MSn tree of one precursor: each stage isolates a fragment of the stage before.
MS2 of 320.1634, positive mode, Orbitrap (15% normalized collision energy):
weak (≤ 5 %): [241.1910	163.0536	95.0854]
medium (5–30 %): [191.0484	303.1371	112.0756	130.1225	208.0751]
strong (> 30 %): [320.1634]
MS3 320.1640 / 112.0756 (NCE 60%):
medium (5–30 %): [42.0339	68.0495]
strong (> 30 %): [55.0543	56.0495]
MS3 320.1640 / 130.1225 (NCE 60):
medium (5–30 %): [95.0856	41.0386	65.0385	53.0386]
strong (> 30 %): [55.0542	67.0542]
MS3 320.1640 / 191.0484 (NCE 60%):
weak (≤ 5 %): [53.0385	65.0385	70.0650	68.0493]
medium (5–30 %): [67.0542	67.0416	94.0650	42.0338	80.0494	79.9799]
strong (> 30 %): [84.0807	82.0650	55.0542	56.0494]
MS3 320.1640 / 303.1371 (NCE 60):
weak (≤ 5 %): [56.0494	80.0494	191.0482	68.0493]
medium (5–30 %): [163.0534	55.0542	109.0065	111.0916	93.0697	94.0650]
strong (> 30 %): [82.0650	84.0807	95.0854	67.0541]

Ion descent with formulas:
C13H26N3O4S+, minus C7H16N2O3S gives C6H10NO+
C13H26N3O4S+, minus C6H10N2O3S gives C7H16NO+
C13H26N3O4S+, minus C7H15NO gives C6H11N2O3S+
C13H26N3O4S+, minus H3N gives C13H23N2O4S+
Question: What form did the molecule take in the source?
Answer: [M+H]+
Question: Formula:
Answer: C13H25N3O4S
Question: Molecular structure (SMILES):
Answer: NS(=O)(=O)N1CCC(C(=O)NC2CCC(CO)CC2)CC1
